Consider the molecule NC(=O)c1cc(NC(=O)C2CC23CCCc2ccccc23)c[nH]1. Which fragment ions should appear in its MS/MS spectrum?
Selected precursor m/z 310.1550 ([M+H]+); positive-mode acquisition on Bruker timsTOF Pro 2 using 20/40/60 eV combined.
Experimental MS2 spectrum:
83.0612/21%
128.0624/26%
129.0701/29%
157.0654/100%
167.0859/30%
185.0967/66%
293.1291/92%
310.1555/44%
